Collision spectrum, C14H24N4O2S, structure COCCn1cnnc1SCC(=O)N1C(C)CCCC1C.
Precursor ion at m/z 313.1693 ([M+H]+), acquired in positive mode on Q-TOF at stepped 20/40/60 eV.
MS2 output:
strong (>30%): 200.0497 [C7H10N3O2S+]
medium (5-30%): 112.1130 [C7H14N+] 114.1285 [C7H16N+] 172.0546 [C6H10N3OS+] 202.0466 313.1699 [C14H25N4O2S+]
weak (<5%): 86.0062 [C3H4NS+] 118.0330 [C4H8NOS+]
CCS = 175.1
